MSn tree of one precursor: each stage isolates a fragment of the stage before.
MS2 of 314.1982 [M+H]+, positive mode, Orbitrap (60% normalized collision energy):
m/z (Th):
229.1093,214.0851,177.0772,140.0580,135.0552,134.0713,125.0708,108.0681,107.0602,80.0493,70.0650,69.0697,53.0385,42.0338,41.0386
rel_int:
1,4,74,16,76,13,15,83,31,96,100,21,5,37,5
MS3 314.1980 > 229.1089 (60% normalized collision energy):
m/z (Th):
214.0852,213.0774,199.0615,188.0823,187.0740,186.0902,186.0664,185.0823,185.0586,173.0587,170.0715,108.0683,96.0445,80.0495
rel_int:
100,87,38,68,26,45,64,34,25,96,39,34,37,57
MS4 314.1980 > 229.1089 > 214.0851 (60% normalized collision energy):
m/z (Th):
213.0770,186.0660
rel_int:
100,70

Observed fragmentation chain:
C17H24N5O+ -(C5H11N)-> C12H13N4O+ -(CH3)-> C11H10N4O+
formula	C17H23N5O
smiles	CN(c1cc(-c2nc(C3(N)CCC3)no2)ccn1)C1CCCC1
